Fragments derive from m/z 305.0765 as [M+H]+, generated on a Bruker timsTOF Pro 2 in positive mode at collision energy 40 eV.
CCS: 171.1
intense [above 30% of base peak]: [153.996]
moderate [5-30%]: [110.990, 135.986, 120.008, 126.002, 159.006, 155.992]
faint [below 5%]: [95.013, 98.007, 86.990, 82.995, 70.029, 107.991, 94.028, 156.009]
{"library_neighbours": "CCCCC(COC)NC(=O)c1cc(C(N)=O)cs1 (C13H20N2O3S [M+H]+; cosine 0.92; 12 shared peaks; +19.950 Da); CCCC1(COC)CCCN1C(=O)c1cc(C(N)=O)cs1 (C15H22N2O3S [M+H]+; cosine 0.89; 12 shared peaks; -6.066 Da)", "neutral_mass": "304.0682", "formula": "C15H13FN2O2S", "fragments": "153.996 C6H4NO2S+; 82.995 C4H3S+", "rdbe": "10", "groups": "amide; benzene ring; thiophene; aryl fluoride", "smiles": "NC(=O)c1csc(C(=O)NC2(c3cccc(F)c3)CC2)c1"}
